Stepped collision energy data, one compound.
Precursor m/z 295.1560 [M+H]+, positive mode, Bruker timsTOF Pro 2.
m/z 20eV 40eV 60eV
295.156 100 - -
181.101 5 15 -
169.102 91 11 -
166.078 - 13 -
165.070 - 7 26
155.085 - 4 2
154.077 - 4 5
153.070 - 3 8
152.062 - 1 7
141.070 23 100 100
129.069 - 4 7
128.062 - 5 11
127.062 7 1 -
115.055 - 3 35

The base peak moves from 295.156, C17H19N4O+, at the lowest energy to 141.070, C11H9+, at the highest.
{"fragments": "169.102 C13H13+; 166.078 C13H10+; 165.070 C13H9+; 141.070 C11H9+; 128.062 C10H8+", "formula": "C17H18N4O", "smiles": "CC(Cc1ccc2ccccc2c1)NC(=O)Cn1cncn1"}
